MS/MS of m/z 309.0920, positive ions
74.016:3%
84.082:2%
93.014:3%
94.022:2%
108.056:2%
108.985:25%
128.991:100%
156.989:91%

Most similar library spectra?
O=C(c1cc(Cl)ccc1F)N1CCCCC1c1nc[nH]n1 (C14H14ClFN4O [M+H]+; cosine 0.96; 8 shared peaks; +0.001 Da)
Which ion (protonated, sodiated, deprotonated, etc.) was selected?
[M+H]+
Molecule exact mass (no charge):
308.0840
Candidate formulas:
C14H14ClFN4O (+2.3 ppm), C13H19Cl2FN2O (-3.6 ppm), C11H20N2O4S2 (-5.6 ppm); 64 CHNOPSFCl formulas within 10 ppm
Empirical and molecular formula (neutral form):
C14H14ClFN4O
Q: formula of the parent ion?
C14H15ClFN4O+
Identify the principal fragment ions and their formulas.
128.991 C6H3ClF+
In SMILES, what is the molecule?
O=C(c1cccc(Cl)c1F)N1CCCCC1c1nc[nH]n1
Instrument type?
Bruker timsTOF Pro 2
CE:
60 eV
Collision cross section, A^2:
168.7
